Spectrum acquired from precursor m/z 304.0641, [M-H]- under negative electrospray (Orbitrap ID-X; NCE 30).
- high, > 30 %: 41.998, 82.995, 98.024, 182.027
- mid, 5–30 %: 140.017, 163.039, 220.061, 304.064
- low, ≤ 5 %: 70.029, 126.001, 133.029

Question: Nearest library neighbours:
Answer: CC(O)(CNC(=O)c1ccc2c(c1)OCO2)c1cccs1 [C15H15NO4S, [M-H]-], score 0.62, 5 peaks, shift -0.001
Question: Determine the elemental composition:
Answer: C15H15NO4S
Question: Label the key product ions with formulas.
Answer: 182.027 C8H8NO2S-, 82.995 C4H3S-, 41.998 CNO-
Question: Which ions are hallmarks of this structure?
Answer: 41.998 = cyanate
Question: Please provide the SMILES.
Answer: c1ccc(C(=O)NCC(C)(O)c2ccc3c(c2)OCO3)s1
